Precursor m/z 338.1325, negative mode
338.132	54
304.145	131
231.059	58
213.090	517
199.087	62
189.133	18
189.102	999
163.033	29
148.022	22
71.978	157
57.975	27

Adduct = [M-H]-
Neutral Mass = 339.1405
Candidate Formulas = C17H23FNO3P (-0.5 ppm), C9H19F2N9OS (-1.1 ppm), C19H21N3OS (-2.2 ppm), C11H23ClFN7S (-3.1 ppm), C10H20F2N7O2P (+4.0 ppm); 27 CHNOPSFCl formulas within 5 ppm
Formula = C19H21N3OS
Fragments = 231.059 C12H11N2OS-, 189.102 C11H13N2O-, 71.978 CN2S-
Rdbe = 11
Smiles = Cc1ccc(C2CC2C(=O)NNC(=S)NCc2ccccc2)cc1
Instrument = Orbitrap ID-X
Collision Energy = 30% (normalized)
